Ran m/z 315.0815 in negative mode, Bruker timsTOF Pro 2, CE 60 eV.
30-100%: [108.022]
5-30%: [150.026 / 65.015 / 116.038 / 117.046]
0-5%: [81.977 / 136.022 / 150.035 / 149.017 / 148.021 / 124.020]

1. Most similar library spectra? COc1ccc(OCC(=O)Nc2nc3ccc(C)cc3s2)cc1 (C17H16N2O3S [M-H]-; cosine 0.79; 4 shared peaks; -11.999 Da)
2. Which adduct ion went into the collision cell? [M-H]-
3. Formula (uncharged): C16H16N2O3S
4. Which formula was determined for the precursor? C16H15N2O3S-
5. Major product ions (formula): 150.026 C7H6N2S-, 136.022 C7H6NS-, 108.022 C6H4O2-
6. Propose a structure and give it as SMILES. COc1ccc(OCC(=O)Nc2sc(C)c(C)c2C#N)cc1
